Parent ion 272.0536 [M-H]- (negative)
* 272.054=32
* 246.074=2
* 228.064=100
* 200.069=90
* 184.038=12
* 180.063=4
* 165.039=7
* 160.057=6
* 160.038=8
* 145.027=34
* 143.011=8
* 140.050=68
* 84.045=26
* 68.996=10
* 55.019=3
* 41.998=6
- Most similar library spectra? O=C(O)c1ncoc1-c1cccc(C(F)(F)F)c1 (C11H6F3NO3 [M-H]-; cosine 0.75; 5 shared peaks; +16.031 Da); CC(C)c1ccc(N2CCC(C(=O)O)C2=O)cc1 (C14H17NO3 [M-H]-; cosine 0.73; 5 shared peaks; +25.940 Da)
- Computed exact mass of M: 273.0613
- Candidate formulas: C12H10F3NO3 (-1.5 ppm), C9H17ClFNO3S (+2.6 ppm), C15H9F2NO2 (+2.7 ppm), C8H17FNO4PS (+3.2 ppm), C9H11N3O7 (+4.3 ppm); 17 CHNOPSFCl formulas within 5 ppm
- Give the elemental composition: C12H10F3NO3
- What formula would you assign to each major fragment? 228.064 C11H9F3NO-; 200.069 C10H9F3N-; 145.027 C7H4F3-; 140.050 C10H6N-; 84.045 C4H6NO-
- Marker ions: 41.998 = cyanate
- Functional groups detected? carboxylic acid, lactam, benzene ring, trifluoromethyl
- Title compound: 3-(2-oxopyrrolidin-1-yl)-5-(trifluoromethyl)benzoic acid
- Can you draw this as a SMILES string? O=C(O)c1cc(N2CCCC2=O)cc(C(F)(F)F)c1
- Instrument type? Orbitrap ID-X, MSn scans merged into one pseudo-MS2
- Collision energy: NCE 20/30/40/60 merged
